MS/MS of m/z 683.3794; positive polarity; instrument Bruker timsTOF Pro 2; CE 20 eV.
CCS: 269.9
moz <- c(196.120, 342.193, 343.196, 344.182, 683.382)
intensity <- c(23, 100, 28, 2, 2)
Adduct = [2M+H]+
Formula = C18H23N5O2
Fragments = 342.193 C18H24N5O2+, 196.120 C8H14N5O+
Groups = amide; methoxy; secondary amine; benzene ring; piperidine
Smiles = COc1cccc2c1CCC2NC(=O)c1cn(C2CCNCC2)nn1
